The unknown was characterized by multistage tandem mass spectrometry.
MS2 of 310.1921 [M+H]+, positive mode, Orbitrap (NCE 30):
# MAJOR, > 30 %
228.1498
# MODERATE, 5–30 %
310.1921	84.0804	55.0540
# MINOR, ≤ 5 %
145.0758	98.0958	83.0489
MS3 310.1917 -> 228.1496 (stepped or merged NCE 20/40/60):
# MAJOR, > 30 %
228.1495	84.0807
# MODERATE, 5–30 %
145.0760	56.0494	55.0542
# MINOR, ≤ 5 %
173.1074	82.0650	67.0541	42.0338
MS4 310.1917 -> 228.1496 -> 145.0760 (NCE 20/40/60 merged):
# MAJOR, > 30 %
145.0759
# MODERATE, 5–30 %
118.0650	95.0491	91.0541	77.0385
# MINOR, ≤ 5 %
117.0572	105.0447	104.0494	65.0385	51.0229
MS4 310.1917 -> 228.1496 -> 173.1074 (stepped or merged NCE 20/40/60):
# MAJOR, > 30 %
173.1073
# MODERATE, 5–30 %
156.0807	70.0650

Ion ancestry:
C19H24N3O+ -(C5H6O)-> C14H18N3+ -(C5H9N)-> C9H9N2+
C19H24N3O+ -(C5H6O)-> C14H18N3+ -(C3H5N)-> C11H13N2+
Provide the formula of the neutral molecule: C19H23N3O
Record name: 1-CYCLOBUTANECARBONYL-4-(1-PHENYL-1H-PYRAZOL-4-YL)PIPERIDINE
Putative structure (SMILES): O=C(C1CCC1)N1CCC(c2cnn(-c3ccccc3)c2)CC1
